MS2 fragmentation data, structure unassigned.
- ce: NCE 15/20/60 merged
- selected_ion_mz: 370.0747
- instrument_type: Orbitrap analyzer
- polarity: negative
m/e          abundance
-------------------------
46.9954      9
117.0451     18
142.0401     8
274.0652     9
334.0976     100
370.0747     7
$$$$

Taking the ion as [M+Cl]-, the neutral mass is 370.0747 - 34.9694 = 335.1053 Da.
At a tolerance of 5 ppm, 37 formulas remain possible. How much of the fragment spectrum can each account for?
C14H17N5O3S +0.3 ppm, 100%
C12H11F2N9O -0.5 ppm, 94%
C11H18FN5O4S -3.1 ppm, 100%
C12H22N3O4PS -4.7 ppm, 100%
Parsimony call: C14H17N5O3S (+0.3 ppm, RDBE 9) beats C11H18FN5O4S, which covers the fragments equally but needs more heteroatom kinds.
Here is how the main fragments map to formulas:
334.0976 C14H16N5O3S-, loss of hydrogen chloride (ClH)
46.9954 CH3S-, loss of C13H14ClN5O3
Best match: COC(=O)C(CCSC)NC(=O)c1ccc(-n2cnnn2)cc1 [C14H17N5O3S]
